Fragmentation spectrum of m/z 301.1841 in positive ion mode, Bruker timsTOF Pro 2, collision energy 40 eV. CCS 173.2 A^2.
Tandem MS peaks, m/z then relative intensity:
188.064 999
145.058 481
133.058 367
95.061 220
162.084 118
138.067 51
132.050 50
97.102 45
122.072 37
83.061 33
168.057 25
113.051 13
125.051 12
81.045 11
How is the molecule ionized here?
[M+H]+
Which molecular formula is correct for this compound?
C14H22F2N4O
SMILES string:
CC1(CNC(=O)NCCc2nccn2C(F)F)CCCC1
